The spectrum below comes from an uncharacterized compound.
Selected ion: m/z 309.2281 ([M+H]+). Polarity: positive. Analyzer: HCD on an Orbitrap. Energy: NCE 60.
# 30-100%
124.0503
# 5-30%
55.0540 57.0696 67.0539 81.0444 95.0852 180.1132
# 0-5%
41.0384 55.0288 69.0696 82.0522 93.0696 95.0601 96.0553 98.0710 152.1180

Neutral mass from [M+H]+: 309.2281 - 1.0073 = 308.2208 Da.
Q: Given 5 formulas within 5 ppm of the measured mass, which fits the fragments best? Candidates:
C16H28N4O2 -1.3 ppm, 100%
C11H29ClN8 +1.5 ppm, 27%
C9H28N10S -3.5 ppm, 36%
C9H25FN10O +3.7 ppm, 36%
Result: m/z 124.0503 explained (C5H6N3O+, C16H28N4O2); not explained (C9H28N10S).
In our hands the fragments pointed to C16H28N4O2: -1.3 ppm, RDBE 5.
Consistent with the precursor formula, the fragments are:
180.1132 C9H14N3O+, loss of C7H15NO
124.0503 C5H6N3O+, loss of C11H23NO
95.0852 C7H11+, loss of C9H18N4O2
81.0444 C4H5N2+, loss of C12H24N2O2
69.0696 C5H9+, loss of C11H20N4O2
67.0539 C5H7+, loss of C11H22N4O2
57.0696 C4H9+, loss of C12H20N4O2; butyl cation
55.0540 C4H7+, loss of C12H22N4O2
41.0384 C3H5+, loss of C13H24N4O2
The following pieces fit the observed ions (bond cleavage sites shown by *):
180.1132 *C(=O)Nc1cnn(CCCC)c1C
124.0503 *C(=O)Nc1cnn(*)c1C
81.0444 *c1cnn(*)c1C
57.0696 *CCCC
ID: CCCCn1ncc(NC(=O)NCC2CCOC(C)C2)c1C  FORMULA: C16H28N4O2
